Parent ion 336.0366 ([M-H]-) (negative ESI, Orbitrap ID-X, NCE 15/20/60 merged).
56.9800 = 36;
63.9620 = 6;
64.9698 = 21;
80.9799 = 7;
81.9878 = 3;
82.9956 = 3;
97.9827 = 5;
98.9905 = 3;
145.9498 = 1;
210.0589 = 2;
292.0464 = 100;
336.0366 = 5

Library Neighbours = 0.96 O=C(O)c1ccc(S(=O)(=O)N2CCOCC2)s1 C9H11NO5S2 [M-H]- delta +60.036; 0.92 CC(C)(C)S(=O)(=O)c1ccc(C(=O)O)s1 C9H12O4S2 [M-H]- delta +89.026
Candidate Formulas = C15H15NO4S2 (-1.1 ppm), C8H17Cl2N3O7 (-1.4 ppm), C15H10ClF2N3O2 (+2.7 ppm), C8H18ClFN3O4PS (+3.1 ppm); 48 CHNOPSFCl formulas within 5 ppm
Formula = C15H15NO4S2
Fragments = 292.0464 C14H14NO2S2-; 97.9827 C4H2OS-; 80.9799 C4HS-; 64.9698 HO2S-; 63.9620 O2S-
Neutral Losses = CO2 (carbon dioxide) to 292.0464
Groups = carboxylic acid; sulfonamide; benzene ring; pyrrolidine; thiophene
Smiles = c1cc(C(=O)O)sc1S(=O)(=O)N1CCCC1c1ccccc1
